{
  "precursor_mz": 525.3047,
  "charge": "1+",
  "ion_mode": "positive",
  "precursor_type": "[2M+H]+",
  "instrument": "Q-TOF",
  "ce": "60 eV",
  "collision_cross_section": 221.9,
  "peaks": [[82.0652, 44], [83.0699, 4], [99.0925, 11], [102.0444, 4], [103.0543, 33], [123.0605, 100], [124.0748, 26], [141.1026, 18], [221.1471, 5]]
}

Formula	C15H19FN2O
Fragments	123.0605 C8H8F+; 103.0543 C8H7+; 82.0652 C5H8N+
Groups	lactam, secondary amine, benzene ring, aryl fluoride
Smiles	CC(NC1CC(=O)N(C2CC2)C1)c1cccc(F)c1
